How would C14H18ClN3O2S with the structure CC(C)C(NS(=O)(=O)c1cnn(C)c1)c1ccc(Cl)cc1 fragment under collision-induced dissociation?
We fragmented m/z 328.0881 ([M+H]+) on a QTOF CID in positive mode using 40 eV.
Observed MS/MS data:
above 30% of base peak: [83.060 [C4H7N2+],162.034]
5-30%: [125.016 [C7H6Cl+],145.007 [C4H5N2O2S+],79.980 [H2NO2S+]]
below 5%: [82.052 [C4H6N2+],81.045 [C4H5N2+],193.007,117.996]
